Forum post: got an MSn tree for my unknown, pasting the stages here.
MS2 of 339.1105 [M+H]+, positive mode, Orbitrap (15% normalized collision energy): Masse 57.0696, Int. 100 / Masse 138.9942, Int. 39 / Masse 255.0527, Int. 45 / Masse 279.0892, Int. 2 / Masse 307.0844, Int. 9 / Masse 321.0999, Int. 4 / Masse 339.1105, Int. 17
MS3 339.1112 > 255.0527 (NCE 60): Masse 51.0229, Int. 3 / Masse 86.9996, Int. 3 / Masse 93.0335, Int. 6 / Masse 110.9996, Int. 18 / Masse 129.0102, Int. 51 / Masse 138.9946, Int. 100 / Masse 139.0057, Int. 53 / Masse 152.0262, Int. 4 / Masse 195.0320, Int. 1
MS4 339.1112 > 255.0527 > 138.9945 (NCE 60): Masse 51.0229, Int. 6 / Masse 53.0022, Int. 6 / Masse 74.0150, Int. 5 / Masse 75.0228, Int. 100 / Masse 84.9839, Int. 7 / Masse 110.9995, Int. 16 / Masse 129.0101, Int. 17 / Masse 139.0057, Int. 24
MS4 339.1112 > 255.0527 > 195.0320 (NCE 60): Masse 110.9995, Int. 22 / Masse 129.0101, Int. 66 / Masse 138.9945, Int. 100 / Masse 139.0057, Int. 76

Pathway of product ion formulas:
C16H20ClN2O4+ -(C5H8O)-> C11H12ClN2O3+ -(C4H8N2O2)-> C7H4ClO+
C16H20ClN2O4+ -(C5H8O)-> C11H12ClN2O3+ -(C2H4O2)-> C9H8ClN2O+
Formula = C16H19ClN2O4
Smiles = COC(=O)C1=NN(C(=O)c2cccc(Cl)c2)C(O)(C(C)(C)C)C1
